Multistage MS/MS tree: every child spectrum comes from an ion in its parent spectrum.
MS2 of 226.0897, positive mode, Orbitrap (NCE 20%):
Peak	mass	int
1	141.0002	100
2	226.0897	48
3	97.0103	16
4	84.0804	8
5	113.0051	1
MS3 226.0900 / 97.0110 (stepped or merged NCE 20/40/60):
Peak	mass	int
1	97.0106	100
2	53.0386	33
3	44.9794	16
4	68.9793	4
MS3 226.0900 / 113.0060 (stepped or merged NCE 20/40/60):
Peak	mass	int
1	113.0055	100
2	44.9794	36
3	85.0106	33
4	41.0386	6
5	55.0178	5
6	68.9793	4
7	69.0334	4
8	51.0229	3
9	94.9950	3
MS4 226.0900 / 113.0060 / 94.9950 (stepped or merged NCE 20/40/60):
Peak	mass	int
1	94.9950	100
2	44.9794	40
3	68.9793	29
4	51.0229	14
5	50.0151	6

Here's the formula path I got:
C11H16NO2S+, minus C6H11NO2 gives C5H5S+
C11H16NO2S+, minus C6H11NO gives C5H5OS+, minus H2O gives C5H3S+
What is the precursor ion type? [M+H]+
Elemental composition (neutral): C11H15NO2S
Can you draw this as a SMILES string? O=C(O)c1ccc(CN2CCCCC2)s1
